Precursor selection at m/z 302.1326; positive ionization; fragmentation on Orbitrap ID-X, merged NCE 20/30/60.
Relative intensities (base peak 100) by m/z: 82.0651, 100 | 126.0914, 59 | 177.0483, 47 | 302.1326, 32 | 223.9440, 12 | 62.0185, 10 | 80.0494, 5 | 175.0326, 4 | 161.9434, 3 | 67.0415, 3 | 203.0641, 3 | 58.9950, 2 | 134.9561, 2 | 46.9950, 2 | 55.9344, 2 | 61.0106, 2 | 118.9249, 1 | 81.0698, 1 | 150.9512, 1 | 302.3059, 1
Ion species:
[M+H]+
What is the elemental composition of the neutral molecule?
C16H19N3OS
Tentative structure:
O=C(CCC1CCNC1)Nc1ccc(-c2nccs2)cc1
